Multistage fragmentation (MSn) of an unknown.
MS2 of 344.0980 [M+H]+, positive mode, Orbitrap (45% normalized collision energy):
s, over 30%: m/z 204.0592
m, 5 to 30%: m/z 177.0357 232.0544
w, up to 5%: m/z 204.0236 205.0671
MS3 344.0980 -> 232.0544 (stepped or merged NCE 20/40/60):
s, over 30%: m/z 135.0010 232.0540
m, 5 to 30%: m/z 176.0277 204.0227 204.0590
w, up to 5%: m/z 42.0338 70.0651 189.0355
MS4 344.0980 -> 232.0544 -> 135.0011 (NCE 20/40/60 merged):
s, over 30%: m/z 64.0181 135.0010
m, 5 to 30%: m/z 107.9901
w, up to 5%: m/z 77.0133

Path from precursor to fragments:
C16H15FN5OS+ -(C5H5FN2)-> C11H10N3OS+ -(C5H7NO)-> C6H3N2S+
FORMULA	C16H14FN5OS
SMILES	O=C(Nc1ccncc1F)C1CCCN1c1ncnc2sccc12
